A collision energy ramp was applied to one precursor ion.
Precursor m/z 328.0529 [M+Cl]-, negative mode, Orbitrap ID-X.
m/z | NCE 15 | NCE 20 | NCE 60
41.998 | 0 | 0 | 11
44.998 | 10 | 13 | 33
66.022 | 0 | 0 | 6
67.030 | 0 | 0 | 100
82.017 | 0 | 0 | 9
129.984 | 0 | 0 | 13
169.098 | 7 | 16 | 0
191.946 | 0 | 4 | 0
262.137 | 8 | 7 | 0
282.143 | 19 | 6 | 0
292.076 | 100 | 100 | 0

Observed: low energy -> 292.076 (C13H14N3O3S-) base peak; high energy -> 67.030 (C3H3N2-) base peak.
1. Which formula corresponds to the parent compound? C13H15N3O3S
2. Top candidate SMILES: COc1cccc2c1CCC2NS(=O)(=O)c1cn[nH]c1
